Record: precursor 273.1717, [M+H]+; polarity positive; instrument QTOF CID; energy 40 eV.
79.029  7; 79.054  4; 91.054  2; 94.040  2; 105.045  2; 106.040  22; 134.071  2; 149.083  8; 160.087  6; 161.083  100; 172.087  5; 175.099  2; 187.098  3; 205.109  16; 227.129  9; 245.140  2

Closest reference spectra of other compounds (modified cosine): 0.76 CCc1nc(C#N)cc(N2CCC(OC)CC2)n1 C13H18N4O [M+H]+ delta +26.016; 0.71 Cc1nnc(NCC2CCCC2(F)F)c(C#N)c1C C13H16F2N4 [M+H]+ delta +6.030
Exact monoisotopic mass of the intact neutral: 272.1637
Candidate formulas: C12H21FN4O2 (-1.6 ppm), C15H20N4O (+2.6 ppm), C13H25N2O2P (-3.5 ppm), C9H22F2N4O3 (-5.8 ppm), C10H20F4N4 (+7.4 ppm); 11 CHNOPSFCl formulas within 10 ppm
Chemical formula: C15H20N4O
Translate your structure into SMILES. CCc1nc(C#N)cc(N2CCC(O)CC23CCC3)n1
